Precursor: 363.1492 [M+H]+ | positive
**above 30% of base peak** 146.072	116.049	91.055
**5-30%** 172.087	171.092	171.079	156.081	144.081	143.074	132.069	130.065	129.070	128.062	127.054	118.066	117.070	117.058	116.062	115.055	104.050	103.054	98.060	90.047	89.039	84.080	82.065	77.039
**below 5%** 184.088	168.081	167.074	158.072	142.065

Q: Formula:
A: C17H22N4O3S
Q: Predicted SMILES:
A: N1(C(=O)C(C)S(=O)(=O)C(C)C)CC(n2cc(-c3ccccc3)nn2)C1
Q: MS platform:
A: Bruker timsTOF Pro 2
Q: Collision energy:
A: 60 eV
Q: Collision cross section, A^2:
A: 183.8
